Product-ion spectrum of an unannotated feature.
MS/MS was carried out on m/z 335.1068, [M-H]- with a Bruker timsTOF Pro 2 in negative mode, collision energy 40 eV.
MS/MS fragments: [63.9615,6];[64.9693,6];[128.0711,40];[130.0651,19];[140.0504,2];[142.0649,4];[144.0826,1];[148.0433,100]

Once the [M-H]- adduct is accounted for, M = 335.1068 + 1.0073 = 336.1141 Da.
formula_candidates=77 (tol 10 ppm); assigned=C16H20N2O4S; error=-0.9 ppm; rdbe=8
Assign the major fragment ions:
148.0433 C5H10NO2S-, loss of C11H9NO2
142.0649 C10H8N-, loss of C6H11NO4S
130.0651 C9H8N-, loss of C7H11NO4S
128.0711 C6H10NO2-, loss of C10H9NO2S
64.9693 HO2S-, loss of C16H18N2O2
63.9615 O2S-, loss of C16H19N2O2
It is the C16H20N2O4S compound drawn as Cc1cc(C#N)cc(C)c1CS(=O)(=O)N1CCCC(C(=O)O)C1.
